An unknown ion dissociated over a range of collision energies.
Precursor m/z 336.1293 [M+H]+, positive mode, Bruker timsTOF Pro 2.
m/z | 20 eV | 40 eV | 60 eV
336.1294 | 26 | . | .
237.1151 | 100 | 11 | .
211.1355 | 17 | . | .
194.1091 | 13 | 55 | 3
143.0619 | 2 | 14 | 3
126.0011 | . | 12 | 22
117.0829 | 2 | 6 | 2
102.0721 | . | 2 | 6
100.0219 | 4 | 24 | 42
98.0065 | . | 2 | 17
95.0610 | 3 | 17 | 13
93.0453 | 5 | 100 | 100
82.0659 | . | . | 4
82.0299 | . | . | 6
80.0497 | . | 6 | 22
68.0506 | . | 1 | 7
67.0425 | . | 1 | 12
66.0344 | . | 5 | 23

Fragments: 237.1151 C11H14FN4O+, 211.1355 C10H16FN4+, 194.1091 C10H13FN3+, 143.0619 C6H8FN2O+, 126.0011 C5H4NOS+, 100.0219 C4H6NS+, 80.0497 C5H6N+, 67.0425 C4H5N+
Formula: C15H18FN5OS
Smiles: O=C(NCC1CC(F)CN1Cc1cncnc1)Nc1ccsc1
